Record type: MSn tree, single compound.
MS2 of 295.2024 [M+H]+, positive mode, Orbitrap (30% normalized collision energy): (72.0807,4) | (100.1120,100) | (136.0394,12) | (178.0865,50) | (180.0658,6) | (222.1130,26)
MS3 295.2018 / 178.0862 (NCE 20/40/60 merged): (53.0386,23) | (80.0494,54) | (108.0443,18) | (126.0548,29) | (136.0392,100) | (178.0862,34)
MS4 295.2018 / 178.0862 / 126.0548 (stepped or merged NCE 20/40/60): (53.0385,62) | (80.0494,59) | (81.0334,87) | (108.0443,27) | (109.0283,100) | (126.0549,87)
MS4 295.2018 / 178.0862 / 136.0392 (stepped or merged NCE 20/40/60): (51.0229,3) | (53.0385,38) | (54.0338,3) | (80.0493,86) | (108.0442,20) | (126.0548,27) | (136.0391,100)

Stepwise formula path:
C16H27N2O3+, minus C6H15NO gives C10H12NO2+, minus C4H4 gives C6H8NO2+
C16H27N2O3+, minus C6H15NO gives C10H12NO2+, minus C3H6 gives C7H6NO2+
What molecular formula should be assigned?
C16H26N2O3
Give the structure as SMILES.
CCCOc1ccc(C(=O)OCCN(CC)CC)cc1N
Molecule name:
proparacaine
